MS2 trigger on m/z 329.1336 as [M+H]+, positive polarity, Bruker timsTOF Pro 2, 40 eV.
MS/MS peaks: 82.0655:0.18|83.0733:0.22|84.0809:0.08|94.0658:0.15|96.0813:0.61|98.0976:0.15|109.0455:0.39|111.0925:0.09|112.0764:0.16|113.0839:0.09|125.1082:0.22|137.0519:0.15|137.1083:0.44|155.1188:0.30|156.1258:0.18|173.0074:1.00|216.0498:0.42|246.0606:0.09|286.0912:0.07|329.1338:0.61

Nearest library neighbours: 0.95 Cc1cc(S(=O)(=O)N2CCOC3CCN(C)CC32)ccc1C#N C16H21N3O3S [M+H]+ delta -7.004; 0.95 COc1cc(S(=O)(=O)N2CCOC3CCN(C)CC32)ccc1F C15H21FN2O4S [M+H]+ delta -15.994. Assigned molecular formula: C15H21FN2O3S. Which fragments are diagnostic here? 109.0455 = fluorobenzyl. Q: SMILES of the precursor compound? Cc1cccc(F)c1S(=O)(=O)N1CCOC2CCN(C)CC21.
